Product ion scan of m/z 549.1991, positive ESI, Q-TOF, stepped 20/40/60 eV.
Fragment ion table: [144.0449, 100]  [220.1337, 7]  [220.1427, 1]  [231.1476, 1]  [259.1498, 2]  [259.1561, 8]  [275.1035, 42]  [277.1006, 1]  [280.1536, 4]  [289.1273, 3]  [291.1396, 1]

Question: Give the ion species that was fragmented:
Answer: [2M+H]+
Question: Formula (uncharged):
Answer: C14H14N2O4
Question: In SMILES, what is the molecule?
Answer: O=C(O)C1COCCN1C(=O)c1ccc2[nH]ccc2c1
